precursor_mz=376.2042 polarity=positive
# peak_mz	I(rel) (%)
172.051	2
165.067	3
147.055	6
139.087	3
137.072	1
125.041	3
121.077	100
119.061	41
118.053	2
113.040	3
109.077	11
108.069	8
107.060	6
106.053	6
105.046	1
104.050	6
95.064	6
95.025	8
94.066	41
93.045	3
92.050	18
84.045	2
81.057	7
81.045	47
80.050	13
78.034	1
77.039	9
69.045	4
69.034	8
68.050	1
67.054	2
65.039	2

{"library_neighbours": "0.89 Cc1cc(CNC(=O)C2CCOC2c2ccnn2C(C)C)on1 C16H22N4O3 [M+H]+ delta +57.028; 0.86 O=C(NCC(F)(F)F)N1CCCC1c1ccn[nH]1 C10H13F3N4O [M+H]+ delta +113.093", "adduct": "[M+H]+", "formula": "C20H26FN3O3", "smiles": "CC(CNC(=O)C1CCOC1c1ccnn1C(C)C)Oc1ccccc1F", "instrument": "Bruker timsTOF Pro 2", "collision_energy": "60 eV", "ccs": "189.2"}
